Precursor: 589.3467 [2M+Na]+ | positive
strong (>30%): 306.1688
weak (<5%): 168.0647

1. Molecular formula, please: C15H25NO4
2. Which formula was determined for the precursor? C30H50N2NaO8+
3. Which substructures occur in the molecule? carboxylic acid; amide; morpholine
4. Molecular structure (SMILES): CCC1CCC(C(=O)N2CCOCC2CC(=O)O)CC1
5. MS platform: Bruker timsTOF Pro 2
6. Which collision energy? 20/40/60 eV combined
7. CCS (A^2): 244.5
